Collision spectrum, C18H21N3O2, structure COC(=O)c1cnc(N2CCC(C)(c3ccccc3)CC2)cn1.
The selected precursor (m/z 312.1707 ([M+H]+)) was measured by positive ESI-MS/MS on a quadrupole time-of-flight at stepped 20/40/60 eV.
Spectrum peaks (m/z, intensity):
+, <5%: [115.055; 192.077; 209.108; 210.115]
++, 5-30%: [79.030; 91.055; 94.066; 103.055; 109.040; 117.063; 130.066; 157.079; 225.139]
+++, >30%: [166.062; 280.146; 312.172]
CCS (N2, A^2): 178.6
